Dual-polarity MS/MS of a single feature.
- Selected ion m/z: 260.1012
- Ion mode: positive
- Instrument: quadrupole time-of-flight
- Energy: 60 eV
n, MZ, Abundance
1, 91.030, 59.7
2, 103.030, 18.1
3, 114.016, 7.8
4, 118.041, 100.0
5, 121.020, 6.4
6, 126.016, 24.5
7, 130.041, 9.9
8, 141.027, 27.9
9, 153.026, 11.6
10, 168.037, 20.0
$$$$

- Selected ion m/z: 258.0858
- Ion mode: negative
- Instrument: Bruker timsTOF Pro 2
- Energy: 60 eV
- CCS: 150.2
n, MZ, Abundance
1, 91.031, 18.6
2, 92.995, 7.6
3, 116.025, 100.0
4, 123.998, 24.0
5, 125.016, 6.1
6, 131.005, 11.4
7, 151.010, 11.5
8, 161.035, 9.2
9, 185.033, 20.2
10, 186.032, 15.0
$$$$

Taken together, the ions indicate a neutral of 259.0939 from 260.1012 as [M+H]+, 259.0931 from 258.0858 as [M-H]-.
Deduce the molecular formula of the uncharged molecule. C11H12F3N3O
Peak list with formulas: from the [M+H]+ precursor, 168.037 C7H4F2N3+, 153.026 C7H3F2N2+
Report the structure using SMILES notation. CCC(CO)Nc1nc(C(F)(F)F)ccc1C#N
